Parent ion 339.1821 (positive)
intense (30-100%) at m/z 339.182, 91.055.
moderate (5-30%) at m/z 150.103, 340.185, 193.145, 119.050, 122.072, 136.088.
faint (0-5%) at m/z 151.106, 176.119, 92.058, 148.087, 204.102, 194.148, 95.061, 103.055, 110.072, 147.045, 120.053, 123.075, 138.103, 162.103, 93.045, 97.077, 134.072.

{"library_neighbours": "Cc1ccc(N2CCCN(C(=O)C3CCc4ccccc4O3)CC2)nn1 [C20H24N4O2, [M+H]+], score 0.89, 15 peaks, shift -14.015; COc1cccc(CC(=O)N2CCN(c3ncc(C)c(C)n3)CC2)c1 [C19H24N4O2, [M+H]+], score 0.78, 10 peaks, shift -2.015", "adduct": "[M+H]+", "candidate_formulas": "C10H24FN8O2P (+1.3 ppm), C19H22N4O2 (+1.6 ppm), C16H28F2O3S (+6.2 ppm); 38 CHNOPSFCl formulas within 10 ppm", "formula": "C19H22N4O2", "fragments": "193.145 C10H17N4+; 176.119 C10H14N3+; 150.103 C8H12N3+; 148.087 C8H10N3+; 136.088 C7H10N3+; 122.072 C6H8N3+; 119.050 C8H7O+; 91.055 C7H7+", "groups": "amide, benzene ring", "name": "1-(2,3-dihydro-1-benzofuran-2-carbonyl)-4-(6-methylpyridazin-3-yl)-1,4-diazepane", "smiles": "Cc1ccc(N2CCCN(C(=O)C3Cc4ccccc4O3)CC2)nn1", "instrument": "Bruker timsTOF Pro 2", "collision_energy": "20/40/60 eV combined", "ccs": "167.5"}
